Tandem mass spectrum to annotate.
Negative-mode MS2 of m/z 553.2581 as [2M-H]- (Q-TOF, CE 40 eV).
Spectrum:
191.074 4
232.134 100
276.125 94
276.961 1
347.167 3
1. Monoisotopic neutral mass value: 277.1314
2. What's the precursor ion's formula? C30H37N2O8-
3. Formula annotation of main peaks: 276.125 C15H18NO4-, 232.134 C14H18NO2-
4. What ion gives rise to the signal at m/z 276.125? C15H18NO4-
5. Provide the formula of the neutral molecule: C15H19NO4
6. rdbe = 7
7. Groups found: carboxylic acid; amide; methoxy; benzene ring; piperidine
8. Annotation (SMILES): COCc1ccc(C(=O)N2CCCC(C(=O)O)C2)cc1
